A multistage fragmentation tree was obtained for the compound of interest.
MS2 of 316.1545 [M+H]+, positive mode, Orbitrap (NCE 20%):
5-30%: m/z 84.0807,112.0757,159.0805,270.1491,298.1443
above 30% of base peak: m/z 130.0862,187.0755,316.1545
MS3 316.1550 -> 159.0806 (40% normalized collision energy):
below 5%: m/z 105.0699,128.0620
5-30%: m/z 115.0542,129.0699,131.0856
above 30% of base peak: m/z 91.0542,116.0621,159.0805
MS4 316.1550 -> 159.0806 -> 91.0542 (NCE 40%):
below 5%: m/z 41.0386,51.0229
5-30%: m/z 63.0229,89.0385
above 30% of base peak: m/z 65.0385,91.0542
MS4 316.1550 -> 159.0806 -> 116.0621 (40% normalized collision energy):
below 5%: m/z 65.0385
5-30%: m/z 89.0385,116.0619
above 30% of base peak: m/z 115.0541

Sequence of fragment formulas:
C18H22NO4+ -(C7H11NO3)-> C11H11O+ -(C2H3O)-> C9H8+
formula	C18H21NO4
smiles	Cc1ccc2c(CC(=O)N3CCCC(C(=O)O)C3)coc2c1C
